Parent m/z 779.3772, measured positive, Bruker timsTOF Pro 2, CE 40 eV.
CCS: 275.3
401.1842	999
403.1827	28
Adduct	[2M+Na]+
Formula	C23H26N2O3
Precursor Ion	C46H52N4NaO6+
Fragments	401.1842 C23H26N2NaO3+
Rdbe	12
